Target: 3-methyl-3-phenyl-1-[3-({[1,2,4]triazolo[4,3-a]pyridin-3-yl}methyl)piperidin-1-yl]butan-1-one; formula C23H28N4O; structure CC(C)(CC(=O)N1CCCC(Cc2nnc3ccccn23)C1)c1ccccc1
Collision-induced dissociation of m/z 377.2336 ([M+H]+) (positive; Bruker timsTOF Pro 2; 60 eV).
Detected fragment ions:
{91.0548, 53}; {94.0532, 18}; {119.0862, 40} <C9H11+>; {132.0565, 19} <C7H6N3+>; {133.0641, 21}; {188.1189, 20} <C11H14N3+>; {200.1192, 57} <C12H14N3+>; {217.1459, 100} <C12H17N4+>
CCS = 185.7
